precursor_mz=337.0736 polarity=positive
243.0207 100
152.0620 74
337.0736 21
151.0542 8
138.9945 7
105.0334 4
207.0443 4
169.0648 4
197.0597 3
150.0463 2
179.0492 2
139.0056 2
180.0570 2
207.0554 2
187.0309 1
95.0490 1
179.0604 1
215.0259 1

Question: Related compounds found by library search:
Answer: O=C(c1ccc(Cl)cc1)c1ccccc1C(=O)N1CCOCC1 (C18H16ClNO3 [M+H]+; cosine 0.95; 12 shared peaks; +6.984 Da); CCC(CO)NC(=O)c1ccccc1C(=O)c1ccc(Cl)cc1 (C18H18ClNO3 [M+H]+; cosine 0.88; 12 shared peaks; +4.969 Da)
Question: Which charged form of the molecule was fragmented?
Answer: [M+H]+
Question: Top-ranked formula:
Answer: C19H13ClN2O2
Question: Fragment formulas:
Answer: 243.0207 C14H8ClO2+; 152.0620 C12H8+; 151.0542 C12H7+
Question: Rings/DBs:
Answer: 14
Question: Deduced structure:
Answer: Clc1ccc(C(=O)c2ccccc2C(=O)Nc2ccncc2)cc1
Question: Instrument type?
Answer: Orbitrap ID-X, MSn scans merged into one pseudo-MS2
Question: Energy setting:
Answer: NCE 20/30/40/60 merged
